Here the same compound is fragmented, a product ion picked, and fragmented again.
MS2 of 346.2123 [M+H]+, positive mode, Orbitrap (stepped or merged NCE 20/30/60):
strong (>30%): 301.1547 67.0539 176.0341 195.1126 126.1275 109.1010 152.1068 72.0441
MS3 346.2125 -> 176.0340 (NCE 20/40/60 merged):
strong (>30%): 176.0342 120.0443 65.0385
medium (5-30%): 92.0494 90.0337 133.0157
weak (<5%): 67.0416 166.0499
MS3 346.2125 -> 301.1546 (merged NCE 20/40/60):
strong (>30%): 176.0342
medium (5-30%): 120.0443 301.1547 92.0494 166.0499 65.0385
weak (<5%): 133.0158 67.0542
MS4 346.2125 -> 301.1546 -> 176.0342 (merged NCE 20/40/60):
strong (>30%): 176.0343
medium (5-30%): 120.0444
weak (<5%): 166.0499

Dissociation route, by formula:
C19H28N3O3+ -(C10H22N2)-> C9H6NO3+
C19H28N3O3+ -(C2H7N)-> C17H21N2O3+ -(C8H15N)-> C9H6NO3+
Question: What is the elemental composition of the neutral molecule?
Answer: C19H27N3O3
Question: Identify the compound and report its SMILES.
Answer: COc1ccc(C(=O)N(C)C)cc1NC(=O)N1CCCC1C1CCC1
